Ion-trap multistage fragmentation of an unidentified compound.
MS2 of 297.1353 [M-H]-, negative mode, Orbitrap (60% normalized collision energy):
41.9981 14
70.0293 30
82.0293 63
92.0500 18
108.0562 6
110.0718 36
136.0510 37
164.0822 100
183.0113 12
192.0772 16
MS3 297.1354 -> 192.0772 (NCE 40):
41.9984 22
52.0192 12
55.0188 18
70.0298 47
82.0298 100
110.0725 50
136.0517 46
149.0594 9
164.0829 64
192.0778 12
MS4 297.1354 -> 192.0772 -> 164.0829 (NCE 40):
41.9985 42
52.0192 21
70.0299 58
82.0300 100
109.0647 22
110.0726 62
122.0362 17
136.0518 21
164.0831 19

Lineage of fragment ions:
C16H17N4O2- -(C7H7N)-> C9H10N3O2- -(CO)-> C8H10N3O-
Neutral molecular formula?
C16H18N4O2
Resolved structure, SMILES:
Cc1n[nH]c(C)c1NC(=O)C1CC(=O)N(c2ccccc2)C1
